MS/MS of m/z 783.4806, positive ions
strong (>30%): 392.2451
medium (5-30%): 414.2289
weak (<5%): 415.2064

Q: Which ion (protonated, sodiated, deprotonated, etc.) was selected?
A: [2M+H]+
Q: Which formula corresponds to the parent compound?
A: C23H29N5O
Q: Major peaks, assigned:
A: 392.2451 C23H30N5O+
Q: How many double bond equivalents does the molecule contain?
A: 12
Q: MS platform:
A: Bruker timsTOF Pro 2
Q: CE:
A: 20 eV
Q: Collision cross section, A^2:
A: 278.0
